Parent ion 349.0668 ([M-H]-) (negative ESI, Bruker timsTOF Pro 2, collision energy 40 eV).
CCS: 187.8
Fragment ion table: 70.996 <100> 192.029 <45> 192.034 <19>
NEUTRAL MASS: 350.0737
FORMULA: C16H15FN2O4S
PRECURSOR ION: C16H14FN2O4S-
FRAGMENTS: 192.029 C10H7FNS-
GROUPS: carboxylic acid; amide; benzene ring; morpholine; thiazole; aryl fluoride
SMILES: c1(C)nc(-c2ccc(F)cc2)sc1C(=O)N1CCOC(C(=O)O)C1
